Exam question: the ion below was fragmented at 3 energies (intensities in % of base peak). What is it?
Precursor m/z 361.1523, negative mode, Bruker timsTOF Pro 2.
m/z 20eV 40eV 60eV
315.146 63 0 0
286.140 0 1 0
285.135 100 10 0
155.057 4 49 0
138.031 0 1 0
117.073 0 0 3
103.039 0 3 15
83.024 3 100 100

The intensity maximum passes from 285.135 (C15H17N4O2-) at low energy to 83.024 (C3H3N2O-) at high energy.
- Which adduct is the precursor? [M+HCOO]-
- Composition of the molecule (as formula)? C16H20N4O3
- Which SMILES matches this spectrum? Cc1nonc1CNC(=O)N1CCC(CO)(c2ccccc2)C1
